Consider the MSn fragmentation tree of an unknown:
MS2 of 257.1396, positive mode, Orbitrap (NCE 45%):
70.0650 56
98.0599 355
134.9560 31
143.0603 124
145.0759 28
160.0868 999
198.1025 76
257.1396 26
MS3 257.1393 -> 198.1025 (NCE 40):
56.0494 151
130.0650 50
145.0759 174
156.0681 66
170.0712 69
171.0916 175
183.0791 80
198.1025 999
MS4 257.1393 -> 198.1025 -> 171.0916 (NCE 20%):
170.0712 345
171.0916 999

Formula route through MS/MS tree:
C14H17N4O+ -(C2H5NO)-> C12H12N3+ -(CHN)-> C11H11N2+
{"adduct": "[M+H]+", "formula": "C14H16N4O", "smiles": "c1cc(C)cc2c(NC3CC(=O)N(C)C3)ncnc12"}
